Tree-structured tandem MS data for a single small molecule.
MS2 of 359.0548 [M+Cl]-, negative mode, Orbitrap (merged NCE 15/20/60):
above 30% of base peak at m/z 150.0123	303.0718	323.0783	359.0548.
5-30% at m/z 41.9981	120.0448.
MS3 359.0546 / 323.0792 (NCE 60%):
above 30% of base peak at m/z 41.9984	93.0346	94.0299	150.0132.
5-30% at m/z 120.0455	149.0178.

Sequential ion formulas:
C14H14ClF2N4OS-, minus ClH gives C14H13F2N4OS-
- Which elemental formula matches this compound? C14H14F2N4OS
- Propose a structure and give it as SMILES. O=C(NC1CN(c2ncnc3ccsc23)C1)C1CC(F)(F)C1
